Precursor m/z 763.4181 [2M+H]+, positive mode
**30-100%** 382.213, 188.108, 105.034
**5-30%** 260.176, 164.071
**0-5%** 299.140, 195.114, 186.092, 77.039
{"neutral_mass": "381.2052", "formula": "C22H27N3O3", "fragments": "382.213 C22H28N3O3+; 188.108 C12H14NO+; 105.034 C7H5O+", "diagnostic_ions": "105.034 = benzoyl, 77.039 = phenyl", "name": "N-(1-benzoylpiperidin-4-yl)-2-hydroxy-N-methyl-6-(propan-2-yl)pyridine-4-carboxamide", "smiles": "CC(C)c1cc(C(=O)N(C)C2CCN(C(=O)c3ccccc3)CC2)cc(O)n1", "instrument": "Bruker timsTOF Pro 2", "collision_energy": "60 eV", "ccs": "269.8"}
